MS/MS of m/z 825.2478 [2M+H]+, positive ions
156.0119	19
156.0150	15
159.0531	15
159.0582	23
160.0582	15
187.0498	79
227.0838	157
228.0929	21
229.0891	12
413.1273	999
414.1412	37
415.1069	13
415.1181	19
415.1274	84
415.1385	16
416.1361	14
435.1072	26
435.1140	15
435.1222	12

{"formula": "C20H20N4O4S", "precursor_ion": "C40H41N8O8S2+", "rdbe": "13", "groups": "amide, sulfonamide, benzene ring, pyrrolidine", "smiles": "O=C(Cc1n[nH]c(=O)c2ccccc12)Nc1ccc(S(=O)(=O)N2CCCC2)cc1", "name": "2-(4-oxo-3,4-dihydrophthalazin-1-yl)-N-[4-(pyrrolidine-1-sulfonyl)phenyl]acetamide", "instrument": "Bruker timsTOF Pro 2", "collision_energy": "40 eV", "ccs": "273.9"}
